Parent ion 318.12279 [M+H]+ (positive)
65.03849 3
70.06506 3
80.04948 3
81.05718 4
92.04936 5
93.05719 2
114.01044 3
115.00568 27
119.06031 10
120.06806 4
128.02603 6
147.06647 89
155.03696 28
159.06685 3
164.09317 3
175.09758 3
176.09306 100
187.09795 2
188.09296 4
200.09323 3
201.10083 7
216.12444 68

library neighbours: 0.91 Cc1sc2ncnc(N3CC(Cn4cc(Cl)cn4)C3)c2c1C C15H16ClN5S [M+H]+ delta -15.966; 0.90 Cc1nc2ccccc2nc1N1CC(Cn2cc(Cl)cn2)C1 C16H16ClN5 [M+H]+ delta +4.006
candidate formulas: C14H16ClN7 (-0.2 ppm), C10H21ClFN3O5 (+0.4 ppm), C8H17F2N5O6 (+2.6 ppm), C19H15N3O2 (-2.9 ppm); 27 CHNOPSFCl formulas within 5 ppm
formula: C14H16ClN7
fragments: 216.12444 C11H14N5+; 201.10083 C10H11N5+; 176.09306 C8H10N5+; 155.03696 C7H8ClN2+; 147.06647 C7H7N4+; 128.02603 C6H7ClN+; 119.06031 C7H7N2+; 115.00568 C4H4ClN2+
groups: pyrazole, pyrimidine, aryl chloride
smiles: Cc1nc(N2CC(Cn3cc(Cl)cn3)C2)c2cnn(C)c2n1
instrument: Orbitrap ID-X
collision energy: NCE 60%
